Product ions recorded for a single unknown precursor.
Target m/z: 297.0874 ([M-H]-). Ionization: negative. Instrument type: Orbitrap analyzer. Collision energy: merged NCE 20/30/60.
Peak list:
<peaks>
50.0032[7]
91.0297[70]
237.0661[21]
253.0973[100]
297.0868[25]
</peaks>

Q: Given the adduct [M-H]-, what is the neutral mass? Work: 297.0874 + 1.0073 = 298.0947 Da.
Candidates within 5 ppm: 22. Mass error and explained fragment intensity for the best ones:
C11H15ClN6O2 +0.6 ppm, 100%
C10H15N6O3P +1.2 ppm, 100%
C16H14N2O4 -2.3 ppm, 100%
C9H14N8O2S -4.6 ppm, 100%
Parsimony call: C16H14N2O4 (-2.3 ppm, RDBE 11) beats C11H15ClN6O2, which covers the fragments equally but needs more heteroatom kinds.
Fragment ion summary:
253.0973 C15H13N2O2-, loss of carbon dioxide (CO2)
237.0661 C14H9N2O2-, loss of C2H4O2
Cleaved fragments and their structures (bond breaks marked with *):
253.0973 *c1cc2c(=O)c3cc(C(C)C)ccc3oc2nc1N
So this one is amlexanox, C16H14N2O4, with SMILES CC(C)c1ccc2oc3nc(N)c(C(=O)O)cc3c(=O)c2c1.
